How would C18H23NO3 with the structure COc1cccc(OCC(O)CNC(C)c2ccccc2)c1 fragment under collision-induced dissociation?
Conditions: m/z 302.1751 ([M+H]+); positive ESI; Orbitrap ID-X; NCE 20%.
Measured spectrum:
mz,intensity
105.0696,100
198.1124,72
302.1753,11
74.0599,8
163.0753,8
137.0596,2
